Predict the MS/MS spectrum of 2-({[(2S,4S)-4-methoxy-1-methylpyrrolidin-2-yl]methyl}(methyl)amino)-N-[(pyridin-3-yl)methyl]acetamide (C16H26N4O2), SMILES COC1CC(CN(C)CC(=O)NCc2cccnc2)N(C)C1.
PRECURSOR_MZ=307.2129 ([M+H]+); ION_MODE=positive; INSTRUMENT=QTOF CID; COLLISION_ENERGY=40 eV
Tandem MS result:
- <5%: 81.058 [C5H7N+] / 100.077 [C5H10NO+] / 85.065 [C5H9O+]
- 5-30%: 96.081 [C6H10N+] / 94.066 [C6H8N+]
- >30%: 128.107 [C7H14NO+]
